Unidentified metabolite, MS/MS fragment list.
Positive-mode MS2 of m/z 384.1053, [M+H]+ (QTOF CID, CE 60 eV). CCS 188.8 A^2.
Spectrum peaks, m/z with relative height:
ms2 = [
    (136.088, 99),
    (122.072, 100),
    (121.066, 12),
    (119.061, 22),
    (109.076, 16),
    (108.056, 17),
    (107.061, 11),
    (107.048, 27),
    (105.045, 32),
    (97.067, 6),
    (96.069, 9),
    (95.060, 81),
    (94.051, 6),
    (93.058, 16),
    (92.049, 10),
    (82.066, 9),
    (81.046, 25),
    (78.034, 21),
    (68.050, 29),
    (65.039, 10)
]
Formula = C16H21N3O4S2
Smiles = Cc1cc(S(=O)(=O)Nc2cnn(CC(C)C)c2C2CC2)sc1C(=O)O
